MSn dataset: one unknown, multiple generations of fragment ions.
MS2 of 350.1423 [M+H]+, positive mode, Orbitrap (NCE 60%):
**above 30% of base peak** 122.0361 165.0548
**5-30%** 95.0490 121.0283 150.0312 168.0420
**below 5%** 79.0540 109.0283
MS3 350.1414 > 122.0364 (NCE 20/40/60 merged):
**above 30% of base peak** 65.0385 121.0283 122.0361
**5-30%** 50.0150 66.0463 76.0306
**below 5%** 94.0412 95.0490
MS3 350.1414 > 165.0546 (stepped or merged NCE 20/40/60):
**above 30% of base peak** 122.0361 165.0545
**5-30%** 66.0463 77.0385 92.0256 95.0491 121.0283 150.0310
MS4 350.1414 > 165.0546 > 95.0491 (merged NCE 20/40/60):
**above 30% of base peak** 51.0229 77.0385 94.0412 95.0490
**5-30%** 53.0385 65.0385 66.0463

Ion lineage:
C18H24NO4S+ -(C11H18NO2S)-> C7H6O2+
C18H24NO4S+ -(C9H15NOS)-> C9H9O3+ -(C3H2O2)-> C6H7O+
1. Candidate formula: C18H23NO4S
2. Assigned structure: COc1cccc(C(=O)NCCC(CCO)c2cccs2)c1OC
